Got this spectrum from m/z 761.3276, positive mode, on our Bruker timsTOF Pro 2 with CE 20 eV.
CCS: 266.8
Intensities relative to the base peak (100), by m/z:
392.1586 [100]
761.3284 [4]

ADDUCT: [2M+Na]+
FORMULA: C20H23N3O4
